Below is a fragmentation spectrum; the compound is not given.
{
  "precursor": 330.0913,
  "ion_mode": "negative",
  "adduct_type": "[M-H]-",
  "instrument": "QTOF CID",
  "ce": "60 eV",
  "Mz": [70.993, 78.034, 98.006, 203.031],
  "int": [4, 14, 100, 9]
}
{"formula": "C16H17N3O3S", "smiles": "Cc1csc(C2(NC(=O)c3cccc(C(=O)O)n3)CCCC2)n1", "name": "6-{[1-(4-methyl-1,3-thiazol-2-yl)cyclopentyl]carbamoyl}pyridine-2-carboxylic acid"}
